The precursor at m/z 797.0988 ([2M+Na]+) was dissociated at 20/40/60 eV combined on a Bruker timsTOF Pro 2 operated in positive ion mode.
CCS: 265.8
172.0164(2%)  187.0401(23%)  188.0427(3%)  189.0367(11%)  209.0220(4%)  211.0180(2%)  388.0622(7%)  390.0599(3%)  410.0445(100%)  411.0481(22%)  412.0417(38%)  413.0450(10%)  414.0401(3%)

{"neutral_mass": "387.0543", "formula": "C16H18ClNO6S", "precursor_ion": "C32H36Cl2N2NaO12S2+", "smiles": "Clc1cc(OC)c(NS(=O)(=O)c2cc(OC)ccc2OC)cc1OC"}
